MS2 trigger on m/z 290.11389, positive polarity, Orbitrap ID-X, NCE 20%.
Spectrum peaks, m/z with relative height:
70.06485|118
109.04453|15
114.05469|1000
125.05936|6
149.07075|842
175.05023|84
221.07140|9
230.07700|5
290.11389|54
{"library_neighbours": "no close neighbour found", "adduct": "[M+H]+", "formula": "C14H15N3O4", "diagnostic_ions": "70.06485 = pyrrolinium (proline/pyrrolidine immonium)", "groups": "carboxylic acid, methoxy, benzene ring, pyrrolidine", "smiles": "COc1cccc(-c2noc(N3CCCC3C(=O)O)n2)c1"}
